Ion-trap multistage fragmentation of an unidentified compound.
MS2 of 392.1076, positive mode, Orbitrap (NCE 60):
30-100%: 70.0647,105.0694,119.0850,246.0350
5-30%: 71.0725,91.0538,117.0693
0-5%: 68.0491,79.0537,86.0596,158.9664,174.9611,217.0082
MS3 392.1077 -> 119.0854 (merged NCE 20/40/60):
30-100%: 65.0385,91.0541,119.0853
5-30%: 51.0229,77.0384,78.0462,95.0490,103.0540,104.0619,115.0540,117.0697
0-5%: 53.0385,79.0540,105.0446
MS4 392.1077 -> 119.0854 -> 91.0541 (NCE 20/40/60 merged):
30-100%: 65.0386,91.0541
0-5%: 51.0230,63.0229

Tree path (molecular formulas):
C20H23ClNO3S+ -(C11H12ClNO3S)-> C9H11+ -(C2H4)-> C7H7+
{"adduct": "[M+H]+", "formula": "C20H22ClNO3S", "smiles": "Cc1ccccc1CCC(=O)N1CCC(S(=O)(=O)c2ccc(Cl)cc2)C1"}
